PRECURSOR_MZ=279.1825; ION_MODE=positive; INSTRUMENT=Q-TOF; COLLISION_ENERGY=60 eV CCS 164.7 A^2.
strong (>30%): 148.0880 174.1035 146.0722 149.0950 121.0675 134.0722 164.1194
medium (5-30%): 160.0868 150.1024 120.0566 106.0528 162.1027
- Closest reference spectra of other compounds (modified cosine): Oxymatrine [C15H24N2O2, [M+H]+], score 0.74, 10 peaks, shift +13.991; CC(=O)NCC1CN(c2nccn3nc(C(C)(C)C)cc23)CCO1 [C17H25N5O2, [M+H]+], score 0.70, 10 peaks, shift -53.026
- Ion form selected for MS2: [M+H]+
- Monoisotopic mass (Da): 278.1743
- Formulas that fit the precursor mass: C11H23FN4O3 (-0.7 ppm), C13H27ClN2O2 (-3.2 ppm), C14H22N4O2 (+3.4 ppm), C9H23ClN8 (+6.5 ppm), C9H20F2N8 (-9.6 ppm); 9 CHNOPSFCl formulas within 10 ppm
- Based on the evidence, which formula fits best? C14H22N4O2
- Which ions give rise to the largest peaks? 174.1035 C10H12N3+, 164.1194 C9H14N3+, 148.0880 C8H10N3+, 146.0722 C8H8N3+, 134.0722 C7H8N3+
- Substructures: amide; methoxy; piperazine; pyrimidine
- Propose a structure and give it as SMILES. COCC(=O)N1CCN(c2nccc(C(C)C)n2)CC1
